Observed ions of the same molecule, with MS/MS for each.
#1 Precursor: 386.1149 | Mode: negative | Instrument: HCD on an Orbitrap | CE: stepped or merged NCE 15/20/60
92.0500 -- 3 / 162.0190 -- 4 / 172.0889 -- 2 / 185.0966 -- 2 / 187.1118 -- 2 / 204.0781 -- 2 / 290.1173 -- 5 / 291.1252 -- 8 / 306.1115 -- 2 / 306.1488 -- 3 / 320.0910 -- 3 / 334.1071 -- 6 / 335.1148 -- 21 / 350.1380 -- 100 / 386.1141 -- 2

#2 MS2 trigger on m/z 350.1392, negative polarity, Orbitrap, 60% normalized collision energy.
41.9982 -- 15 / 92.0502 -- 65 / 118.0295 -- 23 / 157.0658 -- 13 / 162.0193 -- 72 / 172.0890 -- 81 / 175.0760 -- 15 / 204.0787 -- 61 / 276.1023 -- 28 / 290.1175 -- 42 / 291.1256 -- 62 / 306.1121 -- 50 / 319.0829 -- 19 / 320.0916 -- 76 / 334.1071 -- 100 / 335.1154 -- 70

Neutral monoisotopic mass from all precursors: 351.1455 from 386.1149 as [M+Cl]-; 351.1465 from 350.1392 as [M-H]-.
1. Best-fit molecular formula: C21H21NO4
2. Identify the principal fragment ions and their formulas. from the [M-H]- precursor, 335.1154 C20H17NO4-, 334.1071 C20H16NO4-, 320.0916 C19H14NO4-, 172.0890 C12H12O-, 162.0193 C8H4NO3-
3. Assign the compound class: Benzene and substituted derivatives / Anilides
4. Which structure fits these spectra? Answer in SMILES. CC1(C)C(=O)C(C)(C)c2cc(C(=O)Nc3ccc(C(=O)O)cc3)ccc21
